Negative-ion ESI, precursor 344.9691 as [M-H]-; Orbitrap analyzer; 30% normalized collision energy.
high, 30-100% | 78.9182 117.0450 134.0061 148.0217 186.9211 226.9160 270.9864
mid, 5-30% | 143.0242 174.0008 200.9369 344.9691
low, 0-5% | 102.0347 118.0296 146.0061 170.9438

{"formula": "C15H11BrN2OS", "smiles": "Brc1ccc(SCC(=O)Nc2ccc(C#N)cc2)cc1"}
